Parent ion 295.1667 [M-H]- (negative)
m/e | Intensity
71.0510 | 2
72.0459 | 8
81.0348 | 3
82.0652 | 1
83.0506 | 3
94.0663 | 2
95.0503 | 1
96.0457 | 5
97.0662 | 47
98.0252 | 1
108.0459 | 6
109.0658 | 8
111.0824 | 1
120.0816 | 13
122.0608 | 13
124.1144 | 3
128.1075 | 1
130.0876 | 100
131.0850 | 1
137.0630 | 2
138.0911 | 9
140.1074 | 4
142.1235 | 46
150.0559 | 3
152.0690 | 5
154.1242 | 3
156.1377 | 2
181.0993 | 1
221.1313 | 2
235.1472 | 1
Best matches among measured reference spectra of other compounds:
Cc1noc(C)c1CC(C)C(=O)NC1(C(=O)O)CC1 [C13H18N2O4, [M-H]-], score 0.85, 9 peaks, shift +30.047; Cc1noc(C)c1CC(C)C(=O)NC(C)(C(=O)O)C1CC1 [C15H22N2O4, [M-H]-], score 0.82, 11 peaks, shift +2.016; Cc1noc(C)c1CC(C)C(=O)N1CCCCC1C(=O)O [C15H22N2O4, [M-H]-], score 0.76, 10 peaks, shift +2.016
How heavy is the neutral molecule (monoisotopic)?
296.1736
Possible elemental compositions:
C15H24N2O4 (+1.2 ppm), C18H23F3 (-4.1 ppm), C9H25N6O3P (+4.7 ppm), C13H21FN6O (-7.1 ppm); 20 CHNOPSFCl formulas within 10 ppm
Give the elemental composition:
C15H24N2O4
Best-matching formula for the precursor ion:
C15H23N2O4-
Major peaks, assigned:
142.1235 C8H16NO-; 130.0876 C6H12NO2-; 122.0608 C7H8NO-; 120.0816 C8H10N-; 97.0662 C6H9O-
Putative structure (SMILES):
CCC(C)C(NC(=O)C(C)Cc1c(C)noc1C)C(=O)O
Name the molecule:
(2S,3S)-2-{2-[(3,5-dimethyl-1,2-oxazol-4-yl)methyl]propanamido}-3-methylpentanoic acid
Which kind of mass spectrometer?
Bruker timsTOF Pro 2
Collision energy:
40 eV
CCS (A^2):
177.3
